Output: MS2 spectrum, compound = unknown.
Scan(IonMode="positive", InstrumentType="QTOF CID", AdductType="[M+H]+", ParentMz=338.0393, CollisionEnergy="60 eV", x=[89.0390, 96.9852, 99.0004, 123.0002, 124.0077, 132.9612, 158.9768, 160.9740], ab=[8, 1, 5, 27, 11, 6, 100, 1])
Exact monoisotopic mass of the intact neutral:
337.0306
Give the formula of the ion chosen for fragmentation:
C13H18Cl2NO3S+
Fragment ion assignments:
158.9768 C7H5Cl2+, 123.0002 C7H4Cl+, 89.0390 C7H5+
How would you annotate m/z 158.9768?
C7H5Cl2+
The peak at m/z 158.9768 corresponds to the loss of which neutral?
C6H13NO3S
Which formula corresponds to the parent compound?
C13H17Cl2NO3S
Rings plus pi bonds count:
5
Which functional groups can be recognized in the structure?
amide, benzene ring, aryl chloride
Proposed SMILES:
CCN(Cc1ccc(Cl)c(Cl)c1)C(=O)CCS(C)(=O)=O
